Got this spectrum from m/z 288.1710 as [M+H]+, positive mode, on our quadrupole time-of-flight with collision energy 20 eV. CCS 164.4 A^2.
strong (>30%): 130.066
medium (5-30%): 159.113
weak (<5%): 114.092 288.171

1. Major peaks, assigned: 159.113 C7H15N2O2+, 130.066 C9H8N+
2. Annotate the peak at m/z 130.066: C9H8N+
3. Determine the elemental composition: C16H21N3O2
4. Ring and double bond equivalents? 8
5. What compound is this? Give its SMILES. COCC1(C(N)=O)CCCN1Cc1cccc2[nH]ccc12
